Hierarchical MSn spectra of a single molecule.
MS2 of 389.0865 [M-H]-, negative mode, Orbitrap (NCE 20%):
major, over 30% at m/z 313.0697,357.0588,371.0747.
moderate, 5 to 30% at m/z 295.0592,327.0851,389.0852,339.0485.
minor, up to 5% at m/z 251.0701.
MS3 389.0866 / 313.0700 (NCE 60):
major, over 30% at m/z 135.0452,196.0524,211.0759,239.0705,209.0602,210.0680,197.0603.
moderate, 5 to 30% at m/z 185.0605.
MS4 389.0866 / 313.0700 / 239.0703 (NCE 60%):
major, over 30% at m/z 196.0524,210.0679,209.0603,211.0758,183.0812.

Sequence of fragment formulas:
C19H17O9-, minus C2H4O3 gives C17H13O6-
Question: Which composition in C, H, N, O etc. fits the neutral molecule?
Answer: C19H18O9
Question: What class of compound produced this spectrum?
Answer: Phenylpropanoids and polyketides > Depsides and depsidones
Question: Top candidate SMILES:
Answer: COCc1c(O)c(C(=O)O)c(C)c2c1OC(=O)c1c(C)cc(O)c(CO)c1O2
